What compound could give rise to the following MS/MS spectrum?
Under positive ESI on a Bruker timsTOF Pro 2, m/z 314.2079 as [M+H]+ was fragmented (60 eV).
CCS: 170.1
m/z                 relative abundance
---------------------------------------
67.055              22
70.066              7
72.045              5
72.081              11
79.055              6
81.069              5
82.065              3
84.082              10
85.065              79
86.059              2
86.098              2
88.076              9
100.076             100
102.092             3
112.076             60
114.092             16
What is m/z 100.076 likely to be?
C5H10NO+
What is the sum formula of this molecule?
C15H27N3O4
RDBE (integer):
4
Give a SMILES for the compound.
CN1CCOC(CN(CC(N)=O)C(=O)CC2CCCCO2)C1
Which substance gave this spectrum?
2-{N-[(4-methylmorpholin-2-yl)methyl]-2-(oxan-2-yl)acetamido}acetamide
